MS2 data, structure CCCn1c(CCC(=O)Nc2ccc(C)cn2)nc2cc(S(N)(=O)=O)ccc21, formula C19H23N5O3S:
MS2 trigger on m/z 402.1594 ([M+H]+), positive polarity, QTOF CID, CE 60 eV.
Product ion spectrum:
S (>30%): 210.0336, 252.0442, 224.0494, 144.0686 [C9H8N2+]. M (5-30%): 171.0560, 143.0609 [C9H7N2+], 172.0998 [C11H12N2+], 109.0761 [C6H9N2+], 147.0552 [C8H7N2O+], 199.0623, 146.0720, 294.0912 [C13H16N3O3S+], 173.0709.
